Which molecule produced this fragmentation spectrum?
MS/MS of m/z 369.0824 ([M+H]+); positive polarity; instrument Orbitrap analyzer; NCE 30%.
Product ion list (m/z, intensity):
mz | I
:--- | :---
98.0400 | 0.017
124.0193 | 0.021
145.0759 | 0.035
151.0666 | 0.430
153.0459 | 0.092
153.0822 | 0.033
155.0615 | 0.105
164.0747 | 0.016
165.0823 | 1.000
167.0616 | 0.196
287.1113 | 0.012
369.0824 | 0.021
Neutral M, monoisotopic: 368.0755. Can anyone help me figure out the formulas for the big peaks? 167.0616 C8H8FN2O+, 165.0823 C9H10FN2+, 151.0666 C8H8FN2+. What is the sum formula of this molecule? C15H14F2N4O3S. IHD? 10. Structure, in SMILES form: c1cncc(F)c1C(=O)NCCN1c2cc(F)ccc2N(C)S1(=O)=O.
